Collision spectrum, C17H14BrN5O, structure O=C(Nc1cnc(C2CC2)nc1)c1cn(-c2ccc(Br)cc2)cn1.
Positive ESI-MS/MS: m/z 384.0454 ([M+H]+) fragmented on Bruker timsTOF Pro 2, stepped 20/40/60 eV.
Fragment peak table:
384.046	100	C17H15BrN5O+
248.966	61	C10H6BrN2O+
222.987	32	C9H8BrN2+
162.067	26	C8H8N3O+
144.069	16	C9H8N2+
136.051	16	C6H6N3O+
117.058	13
142.053	10	C9H6N2+
317.004	9
134.036	8	C6H4N3O+
170.048	7	C8H4N5+
193.960	6
266.977	5
181.960	4
115.043	2
Ion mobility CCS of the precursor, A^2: 192.3
